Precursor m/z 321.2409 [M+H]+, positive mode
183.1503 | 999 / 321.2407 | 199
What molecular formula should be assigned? C16H28N6O
Compound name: 3-{[1-(propan-2-yl)piperidin-3-yl]methyl}-1-{2-[(pyrimidin-2-yl)amino]ethyl}urea
Compound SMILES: C1CCC(CNC(=O)NCCNc2ncccn2)CN1C(C)C
Instrument: Bruker timsTOF Pro 2
Which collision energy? 20 eV
